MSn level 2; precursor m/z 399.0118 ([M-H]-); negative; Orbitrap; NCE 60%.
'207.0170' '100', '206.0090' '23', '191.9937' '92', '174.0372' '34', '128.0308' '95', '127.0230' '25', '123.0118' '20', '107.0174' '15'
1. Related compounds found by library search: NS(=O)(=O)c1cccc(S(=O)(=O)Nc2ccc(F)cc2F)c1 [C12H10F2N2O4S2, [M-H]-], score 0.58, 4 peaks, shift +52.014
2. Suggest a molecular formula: C16H14F2N2O2S3
3. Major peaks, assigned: 191.9937 C6H4F2NO2S-
4. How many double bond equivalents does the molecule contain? 10
5. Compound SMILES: CCc1nc(-c2cc(S(=O)(=O)Nc3ccc(F)cc3F)c(C)s2)cs1
6. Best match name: N-(2,4-difluorophenyl)-5-(2-ethyl-1,3-thiazol-4-yl)-2-methylthiophene-3-sulfonamide
